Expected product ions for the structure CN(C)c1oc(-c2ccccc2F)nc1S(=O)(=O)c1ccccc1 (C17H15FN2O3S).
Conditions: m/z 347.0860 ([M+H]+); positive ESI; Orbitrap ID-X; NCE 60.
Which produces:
136.0554:100 [C8H7FN+]; 123.0237:84; 57.0570:68; 206.0852:34; 125.0052:30 [C6H5OS+]; 134.0397:27 [C8H5FN+]; 162.0348:17 [C9H5FNO+]; 109.0103:17
